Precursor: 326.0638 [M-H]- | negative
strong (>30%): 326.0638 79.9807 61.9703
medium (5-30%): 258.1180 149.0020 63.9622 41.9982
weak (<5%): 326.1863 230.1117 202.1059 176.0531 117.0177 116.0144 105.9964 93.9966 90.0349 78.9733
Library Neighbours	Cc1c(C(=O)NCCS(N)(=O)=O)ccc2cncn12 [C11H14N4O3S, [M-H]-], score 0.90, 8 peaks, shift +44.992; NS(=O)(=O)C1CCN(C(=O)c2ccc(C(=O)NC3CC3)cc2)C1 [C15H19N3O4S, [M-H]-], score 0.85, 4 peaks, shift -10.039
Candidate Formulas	C13H17N3O3S2 (-0.2 ppm), C10H13ClF3N5O2 (+0.3 ppm), C8H18ClN7OS2 (+2.4 ppm), C21H10FNO2 (+4.6 ppm); 36 CHNOPSFCl formulas within 5 ppm
Formula	C13H17N3O3S2
Precursor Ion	C13H16N3O3S2-
Smiles	Cc1ccc(C)n1-c1sccc1C(=O)NCCS(N)(=O)=O
Instrument	Orbitrap ID-X
Collision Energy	NCE 20/30/60 merged
